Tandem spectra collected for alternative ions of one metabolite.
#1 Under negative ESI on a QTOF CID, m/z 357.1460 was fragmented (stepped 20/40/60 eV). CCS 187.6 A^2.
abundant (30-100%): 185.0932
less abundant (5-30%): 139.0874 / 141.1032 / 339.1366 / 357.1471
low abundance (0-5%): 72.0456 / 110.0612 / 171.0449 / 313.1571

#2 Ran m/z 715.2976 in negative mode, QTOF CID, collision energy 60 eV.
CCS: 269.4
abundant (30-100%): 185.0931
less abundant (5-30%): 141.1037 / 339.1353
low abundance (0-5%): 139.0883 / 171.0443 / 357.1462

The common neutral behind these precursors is 358.1533 from 357.1460 as [M-H]-; 358.1524 from 715.2976 as [2M-H]-.
Formula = C19H22N2O5
Fragments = from the [2M-H]- precursor, 339.1353 C19H19N2O4-, 185.0931 C8H13N2O3-, 141.1037 C7H13N2O-, 139.0883 C7H11N2O-
Smiles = CNC(=O)C1CCC(C(=O)O)N(C(=O)Cc2coc3cc(C)ccc23)C1
